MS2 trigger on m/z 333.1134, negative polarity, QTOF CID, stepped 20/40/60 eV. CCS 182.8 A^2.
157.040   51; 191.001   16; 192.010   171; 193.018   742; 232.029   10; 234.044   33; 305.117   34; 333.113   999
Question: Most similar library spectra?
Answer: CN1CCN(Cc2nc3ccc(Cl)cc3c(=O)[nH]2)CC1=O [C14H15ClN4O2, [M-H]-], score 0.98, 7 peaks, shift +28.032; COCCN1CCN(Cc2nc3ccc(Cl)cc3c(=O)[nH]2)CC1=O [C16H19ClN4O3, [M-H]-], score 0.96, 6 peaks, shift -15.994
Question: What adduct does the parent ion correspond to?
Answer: [M-H]-
Question: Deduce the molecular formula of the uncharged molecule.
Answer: C16H19ClN4O2
Question: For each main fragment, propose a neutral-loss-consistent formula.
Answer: 305.117 C15H18ClN4O-, 193.018 C9H6ClN2O-, 157.040 C9H5N2O-
Question: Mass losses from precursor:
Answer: CO (carbon monoxide) to 305.117
Question: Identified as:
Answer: 6-chloro-2-{[3-oxo-4-(propan-2-yl)piperazin-1-yl]methyl}-3,4-dihydroquinazolin-4-one
Question: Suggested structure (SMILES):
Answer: CC(C)N1CCN(Cc2nc3ccc(Cl)cc3c(=O)[nH]2)CC1=O
